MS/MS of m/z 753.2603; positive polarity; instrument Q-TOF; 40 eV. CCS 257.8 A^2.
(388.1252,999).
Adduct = [2M+Na]+
Neutral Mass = 365.1351
Formula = C18H18F3N3O2
Rdbe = 10
